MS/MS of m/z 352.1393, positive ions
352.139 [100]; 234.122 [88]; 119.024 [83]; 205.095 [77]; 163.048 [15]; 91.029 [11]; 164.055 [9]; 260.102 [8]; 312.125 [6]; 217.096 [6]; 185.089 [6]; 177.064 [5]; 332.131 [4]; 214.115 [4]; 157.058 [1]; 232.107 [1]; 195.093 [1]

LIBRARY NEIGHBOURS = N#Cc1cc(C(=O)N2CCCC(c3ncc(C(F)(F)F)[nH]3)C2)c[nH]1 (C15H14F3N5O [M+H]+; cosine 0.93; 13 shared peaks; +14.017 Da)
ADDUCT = [M+H]+
NEUTRAL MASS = 351.1307
FORMULA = C16H16F3N5O
SMILES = Cn1cc(C(F)(F)F)nc1C1CCCN(C(=O)c2c[nH]c(C#N)c2)C1
INSTRUMENT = Bruker timsTOF Pro 2
COLLISION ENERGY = 20/40/60 eV combined
